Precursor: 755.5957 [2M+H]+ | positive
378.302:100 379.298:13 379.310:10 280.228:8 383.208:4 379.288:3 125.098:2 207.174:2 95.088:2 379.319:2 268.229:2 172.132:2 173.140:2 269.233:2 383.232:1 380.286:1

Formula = C23H39NO3
Fragments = 378.302 C23H40NO3+; 280.228 C17H30NO2+
Smiles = CCC(C)(C)C1CCC2(CC1)CC2C(=O)N1CCOC2(CCOCC2)CC1
Instrument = Bruker timsTOF Pro 2
Collision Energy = 40 eV
